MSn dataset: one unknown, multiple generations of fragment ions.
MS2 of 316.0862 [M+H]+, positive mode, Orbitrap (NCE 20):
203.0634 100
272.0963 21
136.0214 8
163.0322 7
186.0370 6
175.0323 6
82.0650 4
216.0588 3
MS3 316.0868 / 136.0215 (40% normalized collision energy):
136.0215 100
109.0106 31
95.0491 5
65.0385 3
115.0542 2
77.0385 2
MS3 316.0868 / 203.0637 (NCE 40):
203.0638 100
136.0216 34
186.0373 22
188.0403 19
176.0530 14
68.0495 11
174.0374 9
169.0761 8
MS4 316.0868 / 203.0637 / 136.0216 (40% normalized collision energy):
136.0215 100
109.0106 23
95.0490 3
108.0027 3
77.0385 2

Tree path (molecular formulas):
C14H14N5O2S+, minus C7H8N4O2 gives C7H6NS+
C14H14N5O2S+, minus C3H3N3O2 gives C11H11N2S+, minus C4H5N gives C7H6NS+
{"formula": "C14H13N5O2S", "smiles": "O=C(O)c1cn(C2CCN(c3nc4ccccc4s3)C2)nn1"}
